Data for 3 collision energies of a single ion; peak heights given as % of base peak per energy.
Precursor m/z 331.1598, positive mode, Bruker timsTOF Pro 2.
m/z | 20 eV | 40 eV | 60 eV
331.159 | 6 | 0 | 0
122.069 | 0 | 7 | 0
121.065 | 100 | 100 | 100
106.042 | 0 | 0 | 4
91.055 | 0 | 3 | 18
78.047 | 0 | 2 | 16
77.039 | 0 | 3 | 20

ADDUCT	[M+H]+
FRAGMENTS	121.065 C8H9O+, 91.055 C7H7+, 78.047 C6H6+, 77.039 C6H5+
FORMULA	C17H22N4OS
SMILES	COc1ccc(CN2CCN(c3nnc(C4CC4)s3)CC2)cc1
